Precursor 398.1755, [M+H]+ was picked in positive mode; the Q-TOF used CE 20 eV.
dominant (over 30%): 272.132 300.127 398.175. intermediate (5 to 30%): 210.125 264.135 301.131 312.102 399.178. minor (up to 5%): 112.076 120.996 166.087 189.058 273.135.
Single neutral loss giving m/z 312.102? C5H10O
Top-ranked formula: C18H27N3O5S
Any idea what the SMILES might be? Cc1cc(NC(=O)C2CCN(C(=O)CCS(=O)(=O)C3CCCC3)CC2)no1
